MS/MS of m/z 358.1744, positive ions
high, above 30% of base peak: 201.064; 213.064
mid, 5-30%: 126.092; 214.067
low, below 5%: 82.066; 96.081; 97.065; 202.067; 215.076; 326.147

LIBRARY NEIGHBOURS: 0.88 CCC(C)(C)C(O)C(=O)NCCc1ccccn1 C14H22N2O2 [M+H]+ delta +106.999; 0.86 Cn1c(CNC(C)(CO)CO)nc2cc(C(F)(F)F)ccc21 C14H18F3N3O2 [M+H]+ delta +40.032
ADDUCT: [M+H]+
CANDIDATE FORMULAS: C12H28FN5O2S2 (+0.8 ppm), C14H23F4N3O3 (-1.2 ppm), C17H22F3N3O2 (+2.0 ppm), C10H19F4N9O (+6.3 ppm); 55 CHNOPSFCl formulas within 10 ppm
FORMULA: C17H22F3N3O2
FRAGMENTS: 213.064 C10H8F3N2+, 201.064 C9H8F3N2+, 126.092 C7H12NO+, 82.066 C5H8N+
SMILES: COC1(CNCc2nc3cc(C(F)(F)F)ccc3n2C)CCOCC1
INSTRUMENT: Bruker timsTOF Pro 2
COLLISION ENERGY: 40 eV
CCS: 181.7
